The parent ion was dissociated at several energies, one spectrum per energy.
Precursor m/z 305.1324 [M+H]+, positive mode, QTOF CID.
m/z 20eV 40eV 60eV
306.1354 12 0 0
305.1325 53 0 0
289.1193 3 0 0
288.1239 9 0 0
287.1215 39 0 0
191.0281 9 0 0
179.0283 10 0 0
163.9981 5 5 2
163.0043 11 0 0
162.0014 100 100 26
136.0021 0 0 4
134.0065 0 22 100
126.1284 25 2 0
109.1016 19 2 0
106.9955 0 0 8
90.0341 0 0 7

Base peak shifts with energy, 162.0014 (C8H4NOS+) first, then 134.0065 (C7H4NS+) at the top of the ramp.
1. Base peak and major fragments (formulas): 287.1215 C16H19N2OS+; 162.0014 C8H4NOS+; 134.0065 C7H4NS+; 126.1284 C8H16N+; 109.1016 C8H13+
2. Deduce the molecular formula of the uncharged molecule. C16H20N2O2S
3. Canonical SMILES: CCCC1(CO)CCCN1C(=O)c1ccc2ncsc2c1
